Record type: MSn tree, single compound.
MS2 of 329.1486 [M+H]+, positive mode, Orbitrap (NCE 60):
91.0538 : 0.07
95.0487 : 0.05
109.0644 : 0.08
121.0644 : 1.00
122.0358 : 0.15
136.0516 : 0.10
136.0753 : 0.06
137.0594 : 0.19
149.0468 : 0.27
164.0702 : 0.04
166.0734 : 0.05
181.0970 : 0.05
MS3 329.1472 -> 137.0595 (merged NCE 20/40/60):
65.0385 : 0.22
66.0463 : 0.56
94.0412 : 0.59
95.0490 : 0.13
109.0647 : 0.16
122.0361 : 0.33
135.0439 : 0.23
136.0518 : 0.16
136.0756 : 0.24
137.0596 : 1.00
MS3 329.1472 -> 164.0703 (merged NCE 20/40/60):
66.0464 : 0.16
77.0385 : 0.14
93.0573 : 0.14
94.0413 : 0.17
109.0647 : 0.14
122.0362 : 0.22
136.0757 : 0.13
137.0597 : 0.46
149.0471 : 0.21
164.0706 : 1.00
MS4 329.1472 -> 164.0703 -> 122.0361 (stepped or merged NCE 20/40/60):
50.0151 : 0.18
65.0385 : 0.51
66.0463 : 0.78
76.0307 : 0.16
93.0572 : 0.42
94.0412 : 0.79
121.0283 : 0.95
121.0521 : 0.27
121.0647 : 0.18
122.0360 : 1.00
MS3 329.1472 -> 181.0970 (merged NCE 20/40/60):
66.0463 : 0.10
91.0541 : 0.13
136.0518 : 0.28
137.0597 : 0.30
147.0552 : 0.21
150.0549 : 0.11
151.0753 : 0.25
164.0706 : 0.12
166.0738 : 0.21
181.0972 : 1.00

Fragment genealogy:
C18H21N2O4+ -(C10H12N2O2)-> C8H9O2+
C18H21N2O4+ -(C9H11NO2)-> C9H10NO2+ -(C2H4N)-> C7H6O2+
C18H21N2O4+ -(C9H8O2)-> C9H13N2O2+
{"formula": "C18H20N2O4", "smiles": "C(=O)(Cc1ccc(OC)cc1)NN=Cc1cccc(OC)c1OC", "name": "N'-(2,3-dimethoxybenzylidene)-2-(4-methoxyphenyl)acetohydrazide"}
